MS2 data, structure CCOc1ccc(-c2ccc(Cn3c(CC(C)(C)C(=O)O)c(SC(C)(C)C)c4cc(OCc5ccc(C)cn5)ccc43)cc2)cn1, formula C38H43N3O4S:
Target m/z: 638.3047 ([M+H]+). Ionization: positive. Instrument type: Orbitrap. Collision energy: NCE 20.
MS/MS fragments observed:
> 212.107:999
> 638.305:450
> 582.243:390
> 476.177:83
> 116.070:64
> 138.037:36
> 370.135:30
> 399.204:27
